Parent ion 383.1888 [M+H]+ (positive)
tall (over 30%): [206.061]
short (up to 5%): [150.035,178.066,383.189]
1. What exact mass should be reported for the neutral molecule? 382.1805
2. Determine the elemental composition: C21H23FN4O2
3. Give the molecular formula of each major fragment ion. 206.061 C11H9FNO2+; 178.066 C10H9FNO+
4. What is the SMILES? C1(=O)CCCN1c1ccc(F)c(C(=O)N2CCN(c3cnccc3C)CC2)c1
5. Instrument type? Orbitrap ID-X
6. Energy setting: 45% (normalized)
